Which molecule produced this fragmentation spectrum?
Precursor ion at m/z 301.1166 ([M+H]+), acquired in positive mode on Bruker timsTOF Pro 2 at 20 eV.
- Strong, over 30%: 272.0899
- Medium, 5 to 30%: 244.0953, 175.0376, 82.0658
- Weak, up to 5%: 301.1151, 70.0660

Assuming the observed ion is [M+H]+, M is 301.1166 - 1.0073 = 300.1093 Da.
With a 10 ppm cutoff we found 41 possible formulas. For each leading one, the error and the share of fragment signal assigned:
C14H15F3N2O2 +2.5 ppm, 100%
C12H12N8O2 +3.3 ppm, 100%
C16H16N2O4 -5.6 ppm, 100%
Candidates C14H15F3N2O2 and C12H12N8O2 share identical fragment coverage; final call C14H15F3N2O2 (+2.5 ppm, RDBE 7).
Reading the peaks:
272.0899 C13H13F3NO2+, loss of CH3N
244.0953 C12H13F3NO+, loss of C2H3NO
175.0376 C8H6F3O+, loss of C6H10N2O
82.0658 C5H8N+, loss of C9H8F3NO2
Correct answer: O=C(COc1cccc(C(F)(F)F)c1)NC1C2CNCC21 with formula C14H15F3N2O2
